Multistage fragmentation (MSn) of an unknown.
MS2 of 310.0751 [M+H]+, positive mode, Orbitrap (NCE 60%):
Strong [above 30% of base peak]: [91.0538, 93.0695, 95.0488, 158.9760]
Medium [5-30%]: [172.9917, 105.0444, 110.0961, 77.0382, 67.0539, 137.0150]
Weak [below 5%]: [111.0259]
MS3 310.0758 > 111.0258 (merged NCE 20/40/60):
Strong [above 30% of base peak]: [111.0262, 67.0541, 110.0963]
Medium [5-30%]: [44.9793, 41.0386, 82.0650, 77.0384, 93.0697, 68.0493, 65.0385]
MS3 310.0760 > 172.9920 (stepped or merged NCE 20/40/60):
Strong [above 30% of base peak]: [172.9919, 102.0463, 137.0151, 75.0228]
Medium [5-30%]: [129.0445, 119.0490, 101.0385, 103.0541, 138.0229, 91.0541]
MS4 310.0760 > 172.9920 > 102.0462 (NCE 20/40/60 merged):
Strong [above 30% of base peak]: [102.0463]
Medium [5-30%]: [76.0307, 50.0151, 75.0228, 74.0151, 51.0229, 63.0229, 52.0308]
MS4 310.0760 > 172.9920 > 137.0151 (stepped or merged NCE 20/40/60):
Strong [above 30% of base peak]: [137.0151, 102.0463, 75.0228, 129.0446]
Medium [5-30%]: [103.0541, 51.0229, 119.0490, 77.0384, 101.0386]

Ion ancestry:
C16H18Cl2NO+ -(C8H11NO)-> C8H7Cl2+ -(Cl2H)-> C8H6+
C16H18Cl2NO+ -(C8H11NO)-> C8H7Cl2+ -(ClH)-> C8H6Cl+
1. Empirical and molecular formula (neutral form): C16H17Cl2NO
2. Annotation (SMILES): O=C(CCc1ccc(Cl)cc1Cl)N1C2C=CCC1CC2
